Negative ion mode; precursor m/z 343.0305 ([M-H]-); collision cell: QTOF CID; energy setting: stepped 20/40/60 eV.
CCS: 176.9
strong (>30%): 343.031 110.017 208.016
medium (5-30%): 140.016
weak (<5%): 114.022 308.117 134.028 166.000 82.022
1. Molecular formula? C15H9FN4O3S
2. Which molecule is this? 4-fluoro-2-nitro-N-(5-phenyl-1,3,4-thiadiazol-2-yl)benzamide
3. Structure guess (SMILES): O=C(Nc1nnc(-c2ccccc2)s1)c1ccc(F)cc1[N+](=O)[O-]
